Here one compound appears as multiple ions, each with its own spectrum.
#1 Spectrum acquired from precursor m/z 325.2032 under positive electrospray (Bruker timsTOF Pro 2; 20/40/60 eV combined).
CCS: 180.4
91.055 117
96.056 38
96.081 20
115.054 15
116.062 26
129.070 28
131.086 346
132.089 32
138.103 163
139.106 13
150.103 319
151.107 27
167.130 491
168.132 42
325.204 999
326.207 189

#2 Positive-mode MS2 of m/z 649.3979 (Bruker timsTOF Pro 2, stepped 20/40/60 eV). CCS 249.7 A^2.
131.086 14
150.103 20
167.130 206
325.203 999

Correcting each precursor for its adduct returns 324.1959 from 325.2032 as [M+H]+; 324.1953 from 649.3979 as [2M+H]+.
1. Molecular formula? C19H24N4O
2. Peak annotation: from the [2M+H]+ precursor, 325.203 C19H25N4O+, 167.130 C8H15N4+
3. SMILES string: O=C(NCc1nnc2n1CCCCC2)C1CCCc2ccccc21
